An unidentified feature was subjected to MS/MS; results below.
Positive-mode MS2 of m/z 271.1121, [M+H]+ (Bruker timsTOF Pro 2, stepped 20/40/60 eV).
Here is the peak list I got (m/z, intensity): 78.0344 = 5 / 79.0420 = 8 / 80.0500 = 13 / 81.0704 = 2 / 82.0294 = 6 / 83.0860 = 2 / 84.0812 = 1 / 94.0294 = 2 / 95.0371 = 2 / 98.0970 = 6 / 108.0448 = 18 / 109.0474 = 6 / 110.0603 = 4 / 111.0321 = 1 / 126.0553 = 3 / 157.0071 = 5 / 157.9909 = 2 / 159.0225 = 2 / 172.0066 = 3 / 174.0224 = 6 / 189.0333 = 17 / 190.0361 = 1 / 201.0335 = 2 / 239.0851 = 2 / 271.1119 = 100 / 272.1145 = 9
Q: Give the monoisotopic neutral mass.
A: 270.1038
Q: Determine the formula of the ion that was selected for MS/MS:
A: C12H19N2O3S+
Q: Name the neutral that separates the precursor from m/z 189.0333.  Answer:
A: C6H10
Q: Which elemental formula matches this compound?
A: C12H18N2O3S
Q: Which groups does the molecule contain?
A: methoxy, sulfonamide, pyridine, pyrrolidine
Q: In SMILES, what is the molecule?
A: COc1ccncc1S(=O)(=O)N1CCCC1(C)C
